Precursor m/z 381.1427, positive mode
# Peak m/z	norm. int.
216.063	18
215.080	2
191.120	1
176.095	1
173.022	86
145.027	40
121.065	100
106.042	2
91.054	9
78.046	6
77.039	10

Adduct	[M+H]+
Neutral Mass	380.1348
Formula	C19H19F3N2O3
Fragments	216.063 C10H9F3NO+; 173.022 C8H4F3O+; 145.027 C7H4F3+; 121.065 C8H9O+; 77.039 C6H5+
Smiles	COc1ccc(CC(=O)NCCNC(=O)c2ccc(C(F)(F)F)cc2)cc1
Instrument	Bruker timsTOF Pro 2
Collision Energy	60 eV
Ccs	195.9
